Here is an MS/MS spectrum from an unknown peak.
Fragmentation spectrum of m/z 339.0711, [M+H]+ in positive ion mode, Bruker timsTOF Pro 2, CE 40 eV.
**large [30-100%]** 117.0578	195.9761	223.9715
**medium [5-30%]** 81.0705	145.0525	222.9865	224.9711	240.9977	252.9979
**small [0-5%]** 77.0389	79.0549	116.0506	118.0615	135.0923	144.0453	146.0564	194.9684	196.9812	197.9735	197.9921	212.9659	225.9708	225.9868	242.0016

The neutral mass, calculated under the [M+H]+ assumption, is 339.0711 - 1.0073 = 338.0638 Da.
Allowing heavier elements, C15H19BrN2O2 fits at +2.5 ppm (RDBE 7).
Consistent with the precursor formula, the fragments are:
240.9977 C9H10BrN2O+, loss of C6H10O
223.9715 C9H7BrNO+, loss of C6H13NO
222.9865 C9H8BrN2+, loss of C6H12O2
195.9761 C8H7BrN+, loss of C7H13NO2
145.0525 C9H7NO+, loss of C6H13BrNO
117.0578 C8H7N+, loss of C7H13BrNO2
81.0705 C6H9+, loss of C9H11BrN2O2
Hit: 5-bromo-2-cyclopropyl-N-{[(1R,2S)-2-hydroxycyclopentyl]methyl}pyridine-3-carboxamide, C15H19BrN2O2, O=C(NCC1CCCC1O)c1cc(Br)cnc1C1CC1
